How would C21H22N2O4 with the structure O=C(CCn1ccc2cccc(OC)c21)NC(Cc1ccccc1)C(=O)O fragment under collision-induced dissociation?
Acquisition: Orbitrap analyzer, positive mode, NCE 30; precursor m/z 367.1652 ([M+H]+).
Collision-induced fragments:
**high** 160.076 [C10H10NO+]
**mid** 120.081 [C8H10N+],166.086 [C9H12NO2+],202.087 [C12H12NO2+]
**low** 148.076 [C9H10NO+],321.160 [C20H21N2O2+]
